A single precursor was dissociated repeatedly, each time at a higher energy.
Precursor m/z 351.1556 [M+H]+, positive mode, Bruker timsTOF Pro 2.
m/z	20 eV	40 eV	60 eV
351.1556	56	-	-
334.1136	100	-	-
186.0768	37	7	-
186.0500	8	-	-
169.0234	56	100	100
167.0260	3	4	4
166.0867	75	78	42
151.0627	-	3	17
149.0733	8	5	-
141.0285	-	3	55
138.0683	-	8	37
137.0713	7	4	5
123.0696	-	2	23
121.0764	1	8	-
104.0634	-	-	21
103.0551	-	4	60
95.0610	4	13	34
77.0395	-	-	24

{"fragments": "334.1136 C16H18N2O6+, 186.0768 C8H12NO4+, 166.0867 C9H12NO2+, 151.0627 C8H9NO2+, 138.0683 C8H10O2+, 123.0696 C7H9NO+, 95.0610 C5H7N2+, 77.0395 C6H5+", "formula": "C17H22N2O6", "smiles": "c1c(OC)cc(N2CC(C(=O)N(C)CCC(=O)O)CC2=O)cc1OC"}
